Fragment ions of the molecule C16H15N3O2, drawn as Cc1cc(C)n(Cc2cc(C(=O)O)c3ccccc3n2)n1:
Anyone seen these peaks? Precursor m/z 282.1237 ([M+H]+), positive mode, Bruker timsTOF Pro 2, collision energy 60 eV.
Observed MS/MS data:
[142.066 -- 3 | 140.050 -- 100 | 131.050 -- 3 | 130.066 -- 22 | 128.050 -- 14 | 116.052 -- 7 | 115.055 -- 20 | 113.039 -- 13 | 109.077 -- 3 | 104.050 -- 3 | 103.055 -- 31 | 102.041 -- 4 | 101.039 -- 5 | 89.039 -- 4 | 77.039 -- 14]
CCS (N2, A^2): 165.1
